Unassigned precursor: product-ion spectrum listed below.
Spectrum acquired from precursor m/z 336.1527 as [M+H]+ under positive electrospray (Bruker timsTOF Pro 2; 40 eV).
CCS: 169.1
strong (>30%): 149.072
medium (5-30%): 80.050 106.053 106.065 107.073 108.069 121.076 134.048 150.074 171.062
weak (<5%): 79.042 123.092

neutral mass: 335.1445
precursor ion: C17H20F2N3O2+
fragments: 171.062 C9H9F2O+, 134.048 C7H6N2O+, 121.076 C7H9N2+, 106.065 C7H8N+, 80.050 C5H6N+
formula: C17H19F2N3O2
rdbe: 9
groups: urea; benzene ring; pyridine
name: 3-{[3-(2,2-difluoroethoxy)phenyl]methyl}-1-[1-(pyridin-4-yl)ethyl]urea
smiles: CC(NC(=O)NCc1cccc(OCC(F)F)c1)c1ccncc1
